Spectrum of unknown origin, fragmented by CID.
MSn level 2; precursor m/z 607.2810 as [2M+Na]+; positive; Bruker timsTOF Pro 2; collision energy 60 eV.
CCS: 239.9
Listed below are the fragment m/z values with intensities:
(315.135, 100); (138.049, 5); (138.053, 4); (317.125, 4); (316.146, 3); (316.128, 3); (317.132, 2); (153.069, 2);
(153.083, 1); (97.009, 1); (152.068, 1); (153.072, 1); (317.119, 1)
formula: C12H24N2O4S
smiles: COC(=O)CN(C(C)C)S(=O)(=O)N1CCCC(C)C1
